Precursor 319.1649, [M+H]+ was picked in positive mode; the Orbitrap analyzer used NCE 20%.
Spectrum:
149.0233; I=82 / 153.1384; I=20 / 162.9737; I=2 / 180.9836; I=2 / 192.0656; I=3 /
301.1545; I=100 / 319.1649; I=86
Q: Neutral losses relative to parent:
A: H2O (water) to 301.1545
Q: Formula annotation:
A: C17H22N2O4
Q: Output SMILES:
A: O=C(c1ccc2c(c1)OCO2)N1CCN(CC(O)C2CC2)CC1
